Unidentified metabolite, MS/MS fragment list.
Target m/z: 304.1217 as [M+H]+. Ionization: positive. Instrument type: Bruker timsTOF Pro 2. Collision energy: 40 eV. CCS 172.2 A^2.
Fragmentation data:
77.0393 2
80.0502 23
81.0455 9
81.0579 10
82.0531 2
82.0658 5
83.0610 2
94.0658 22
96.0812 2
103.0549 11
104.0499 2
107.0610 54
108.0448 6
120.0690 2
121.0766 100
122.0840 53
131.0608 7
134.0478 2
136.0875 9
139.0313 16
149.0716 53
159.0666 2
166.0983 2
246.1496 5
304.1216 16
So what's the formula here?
C16H18ClN3O
Connectivity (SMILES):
O=C(NCCc1cccc(Cl)c1)C1CC1c1cncn1C
